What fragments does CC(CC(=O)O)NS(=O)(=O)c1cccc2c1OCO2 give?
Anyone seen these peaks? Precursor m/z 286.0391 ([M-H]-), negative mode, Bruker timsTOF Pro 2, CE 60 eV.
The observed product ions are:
strong (>30%): 77.9662 [NO2S-]
medium (5-30%): 78.9744 [HNO2S-] 79.0191 [C5H3O-] 91.0194 [C6H3O-] 95.0139 108.0224 [C6H4O2-] 109.0289 [C6H5O2-] 123.0098
weak (<5%): 107.0134 [C6H3O2-] 109.0332 124.0172 200.0023 [C7H6NO4S-]
CCS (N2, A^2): 155.7
